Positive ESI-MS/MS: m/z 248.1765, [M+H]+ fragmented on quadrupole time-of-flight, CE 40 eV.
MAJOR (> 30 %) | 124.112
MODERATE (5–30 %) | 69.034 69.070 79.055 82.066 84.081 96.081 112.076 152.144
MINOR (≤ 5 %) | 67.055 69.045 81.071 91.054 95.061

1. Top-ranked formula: C14H21N3O
2. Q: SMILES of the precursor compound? CC(C(=O)N(C1CCCC1)C1CC1)n1ccnc1
